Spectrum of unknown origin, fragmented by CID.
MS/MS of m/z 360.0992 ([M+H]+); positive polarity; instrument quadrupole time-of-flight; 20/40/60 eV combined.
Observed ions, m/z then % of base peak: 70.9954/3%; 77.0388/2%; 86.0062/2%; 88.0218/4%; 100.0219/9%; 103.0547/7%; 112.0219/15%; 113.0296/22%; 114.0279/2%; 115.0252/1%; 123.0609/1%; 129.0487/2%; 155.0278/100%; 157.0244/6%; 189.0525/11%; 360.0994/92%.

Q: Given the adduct [M+H]+, what is the neutral mass? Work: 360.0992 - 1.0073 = 359.0919 Da.
Of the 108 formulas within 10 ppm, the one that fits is C15H16F3N3O2S (+1.1 ppm, RDBE 8).
Fragment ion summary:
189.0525 C9H8F3O+, loss of C6H9N3OS
155.0278 C6H7N2OS+, loss of C9H10F3NO
113.0296 C5H7NS+, loss of C10H10F3N2O2
112.0219 C5H6NS+, loss of C10H11F3N2O2
103.0547 C8H7+, loss of C7H10F3N3O2S
100.0219 C4H6NS+, loss of C11H11F3N2O2
Spectrum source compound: Cc1ncc(CNC(=O)NC(C)c2ccc(OC(F)(F)F)cc2)s1, C15H16F3N3O2S.
